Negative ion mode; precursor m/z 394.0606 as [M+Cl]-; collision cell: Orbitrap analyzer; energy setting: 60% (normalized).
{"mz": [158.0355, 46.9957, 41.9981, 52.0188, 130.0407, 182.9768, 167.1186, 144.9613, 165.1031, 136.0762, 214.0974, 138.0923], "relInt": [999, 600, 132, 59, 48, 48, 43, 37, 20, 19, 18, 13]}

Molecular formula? C15H16F3N3O2S.
